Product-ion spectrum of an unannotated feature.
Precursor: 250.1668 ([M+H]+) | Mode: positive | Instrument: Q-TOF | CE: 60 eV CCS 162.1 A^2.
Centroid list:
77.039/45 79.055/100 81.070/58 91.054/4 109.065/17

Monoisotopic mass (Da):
249.1590
Write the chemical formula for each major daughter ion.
109.065 C7H9O+; 91.054 C7H7+; 81.070 C6H9+; 79.055 C6H7+; 77.039 C6H5+
What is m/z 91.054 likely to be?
C7H7+
Deduce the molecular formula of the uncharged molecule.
C12H19N5O
Q: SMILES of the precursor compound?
CCCC(NC(=O)C1C2CCCC21)c1nnn[nH]1
